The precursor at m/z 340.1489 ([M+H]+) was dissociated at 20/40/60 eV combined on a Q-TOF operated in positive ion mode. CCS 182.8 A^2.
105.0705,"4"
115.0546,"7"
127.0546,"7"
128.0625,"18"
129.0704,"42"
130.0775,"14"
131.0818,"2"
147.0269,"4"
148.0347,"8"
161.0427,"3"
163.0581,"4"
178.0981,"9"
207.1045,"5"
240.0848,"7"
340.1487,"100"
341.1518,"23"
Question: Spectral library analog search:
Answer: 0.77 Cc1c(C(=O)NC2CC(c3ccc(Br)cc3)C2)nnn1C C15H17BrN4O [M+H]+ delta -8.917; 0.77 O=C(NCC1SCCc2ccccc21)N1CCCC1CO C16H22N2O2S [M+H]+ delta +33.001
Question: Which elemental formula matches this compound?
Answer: C19H21N3OS
Question: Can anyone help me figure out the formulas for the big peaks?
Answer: 105.0705 C8H9+
Question: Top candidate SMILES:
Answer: CCc1n[nH]c(=O)c(-c2nc(-c3cc(C)ccc3C)cs2)c1CC
